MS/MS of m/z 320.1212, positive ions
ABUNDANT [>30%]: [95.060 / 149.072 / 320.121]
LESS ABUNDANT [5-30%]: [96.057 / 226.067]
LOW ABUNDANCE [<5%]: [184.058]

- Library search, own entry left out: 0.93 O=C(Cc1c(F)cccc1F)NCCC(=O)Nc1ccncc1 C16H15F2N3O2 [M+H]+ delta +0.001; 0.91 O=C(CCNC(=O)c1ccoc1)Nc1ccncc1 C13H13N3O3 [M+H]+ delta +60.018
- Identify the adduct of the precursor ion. [M+H]+
- What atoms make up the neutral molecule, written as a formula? C16H15F2N3O2
- Major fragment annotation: 226.067 C11H10F2NO2+, 95.060 C5H7N2+
- List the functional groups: amide, benzene ring, pyridine, aryl fluoride
- Report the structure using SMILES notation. O=C(Cc1cccc(F)c1F)NCCC(=O)Nc1ccncc1
- Which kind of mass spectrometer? Bruker timsTOF Pro 2
- CE: 20 eV
- CCS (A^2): 170.4
